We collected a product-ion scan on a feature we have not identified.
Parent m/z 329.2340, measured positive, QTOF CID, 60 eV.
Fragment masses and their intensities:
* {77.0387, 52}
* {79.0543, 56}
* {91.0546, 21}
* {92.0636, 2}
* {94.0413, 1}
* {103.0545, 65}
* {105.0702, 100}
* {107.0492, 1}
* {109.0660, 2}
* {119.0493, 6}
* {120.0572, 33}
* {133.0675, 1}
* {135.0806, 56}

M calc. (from [M+H]+): 329.2340 - 1.0073 = 328.2267 Da
14 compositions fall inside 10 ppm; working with C19H28N4O (+1.3 ppm; RDBE 8).
Fragment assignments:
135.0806 C9H11O+, loss of C10H18N4
105.0702 C8H9+, loss of C11H20N4O
103.0545 C8H7+, loss of C11H22N4O
79.0543 C6H7+, loss of C13H22N4O
77.0387 C6H5+, loss of C13H24N4O; phenyl
Q: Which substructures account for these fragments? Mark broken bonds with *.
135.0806 *CCc1ccc(OC)cc1
105.0702 *CCc1ccc(*)cc1
103.0545 *CCc1ccc(*)cc1
79.0543 *c1ccc(*)cc1
What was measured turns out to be COc1ccc(CCN2CCCC(Cn3nc(C)nc3C)C2)cc1, i.e. C19H28N4O.
Closely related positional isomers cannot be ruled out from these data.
